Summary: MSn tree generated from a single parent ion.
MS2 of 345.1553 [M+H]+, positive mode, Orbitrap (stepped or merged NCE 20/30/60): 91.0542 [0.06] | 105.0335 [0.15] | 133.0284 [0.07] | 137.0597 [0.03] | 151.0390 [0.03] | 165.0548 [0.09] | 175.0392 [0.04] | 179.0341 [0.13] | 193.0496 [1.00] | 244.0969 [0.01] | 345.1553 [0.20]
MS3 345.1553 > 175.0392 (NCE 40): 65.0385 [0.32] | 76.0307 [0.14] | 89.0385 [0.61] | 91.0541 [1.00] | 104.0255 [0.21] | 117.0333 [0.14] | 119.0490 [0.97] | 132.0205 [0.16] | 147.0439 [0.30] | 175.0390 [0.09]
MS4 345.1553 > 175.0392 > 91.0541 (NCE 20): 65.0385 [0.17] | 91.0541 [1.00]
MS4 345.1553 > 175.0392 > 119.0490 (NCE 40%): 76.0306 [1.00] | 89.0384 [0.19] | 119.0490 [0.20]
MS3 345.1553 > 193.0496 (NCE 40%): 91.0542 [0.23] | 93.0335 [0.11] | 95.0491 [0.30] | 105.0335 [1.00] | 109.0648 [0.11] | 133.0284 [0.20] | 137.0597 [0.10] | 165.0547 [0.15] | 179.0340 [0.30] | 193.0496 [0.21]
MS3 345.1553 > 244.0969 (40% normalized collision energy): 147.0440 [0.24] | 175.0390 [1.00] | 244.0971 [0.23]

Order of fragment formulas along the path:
C17H21N4O4+ -(C7H14N4O)-> C10H7O3+ -(C3O3)-> C7H7+
C17H21N4O4+ -(C7H14N4O)-> C10H7O3+ -(C2O2)-> C8H7O+
C17H21N4O4+ -(C7H12N4)-> C10H9O4+
C17H21N4O4+ -(C3H7N3O)-> C14H14NO3+
FORMULA: C17H20N4O4
SMILES: COc1cc(C)c(C(=O)N2CCCC2c2nncn2C)cc1C(=O)O
